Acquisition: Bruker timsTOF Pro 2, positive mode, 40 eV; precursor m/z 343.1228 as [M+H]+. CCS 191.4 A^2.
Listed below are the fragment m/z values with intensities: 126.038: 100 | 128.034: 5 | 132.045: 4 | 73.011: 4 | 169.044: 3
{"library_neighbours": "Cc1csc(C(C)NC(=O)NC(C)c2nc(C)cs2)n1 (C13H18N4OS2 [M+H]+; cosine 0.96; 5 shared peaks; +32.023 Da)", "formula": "C17H18N4O2S", "fragments": "169.044 C7H9N2OS+, 132.045 C8H6NO+, 126.038 C6H8NS+", "smiles": "c1cc(OC2CN(C(=O)NC(C)c3nc(C)cs3)C2)ccc1C#N", "name": "3-(4-cyanophenoxy)-N-[1-(4-methyl-1,3-thiazol-2-yl)ethyl]azetidine-1-carboxamide"}
